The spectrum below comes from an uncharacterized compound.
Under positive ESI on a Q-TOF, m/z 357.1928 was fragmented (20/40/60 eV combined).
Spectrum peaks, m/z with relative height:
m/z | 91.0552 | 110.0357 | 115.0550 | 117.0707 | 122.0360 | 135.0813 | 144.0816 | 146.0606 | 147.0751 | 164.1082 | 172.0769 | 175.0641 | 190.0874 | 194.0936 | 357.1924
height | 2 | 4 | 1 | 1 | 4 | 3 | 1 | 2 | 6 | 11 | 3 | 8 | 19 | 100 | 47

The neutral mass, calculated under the [M+H]+ assumption, is 357.1928 - 1.0073 = 356.1855 Da.
My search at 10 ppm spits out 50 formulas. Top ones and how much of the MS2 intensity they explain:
C12H24N10OS 0.0 ppm, 100%
C16H25FN4O4 -1.3 ppm, 100%
C19H24N4O3 +1.9 ppm, 100%
C13H25N8O2P +4.8 ppm, 100%
C12H21FN10O2 +6.2 ppm, 100%
Result: C19H24N4O3 (+1.9 ppm, RDBE 10). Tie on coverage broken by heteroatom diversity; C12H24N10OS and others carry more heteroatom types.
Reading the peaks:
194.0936 C9H12N3O2+, loss of C10H13NO
190.0874 C11H12NO2+, loss of C8H13N3O
172.0769 C11H10NO+, loss of C8H15N3O2
164.1082 C10H14NO+, loss of C9H11N3O2
122.0360 C5H4N3O+, loss of C14H21NO2
110.0357 C4H4N3O+, loss of C15H21NO2
Fragments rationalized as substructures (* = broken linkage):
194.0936 *C(=O)Nc1ccnn1CC1CCOC1
190.0874 *C(=O)N1CCc2c(cccc2OC)C1
164.1082 *N1CCc2c(cccc2OC)C1
122.0360 *Cn1nccc1NC(*)=O
Match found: C19H24N4O3 / COc1cccc2c1CCN(C(=O)Nc1ccnn1CC1CCOC1)C2
